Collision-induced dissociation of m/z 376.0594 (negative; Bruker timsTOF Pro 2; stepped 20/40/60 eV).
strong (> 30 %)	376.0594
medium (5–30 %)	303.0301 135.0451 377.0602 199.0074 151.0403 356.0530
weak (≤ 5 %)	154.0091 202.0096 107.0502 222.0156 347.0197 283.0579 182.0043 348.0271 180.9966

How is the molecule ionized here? [M-H]-. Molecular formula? C14H14F3N3O4S. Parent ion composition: C14H13F3N3O4S-. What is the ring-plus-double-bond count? 8. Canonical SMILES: CCn1ncc(NS(=O)(=O)c2ccc(C(=O)O)cc2C)c1C(F)(F)F.
